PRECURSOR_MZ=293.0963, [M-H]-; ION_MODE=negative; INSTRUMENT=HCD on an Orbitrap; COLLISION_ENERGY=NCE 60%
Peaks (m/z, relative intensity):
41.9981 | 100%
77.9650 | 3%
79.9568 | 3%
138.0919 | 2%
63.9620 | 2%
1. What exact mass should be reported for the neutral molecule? 294.1038
2. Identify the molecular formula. C14H18N2O3S
3. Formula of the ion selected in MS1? C14H17N2O3S-
4. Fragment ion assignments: 77.9650 NO2S-; 41.9981 CNO-
5. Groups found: amide; sulfonamide; pyridine
6. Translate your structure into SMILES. O=C(NS(=O)(=O)Cc1cccnc1)C1CCC2CC2C1
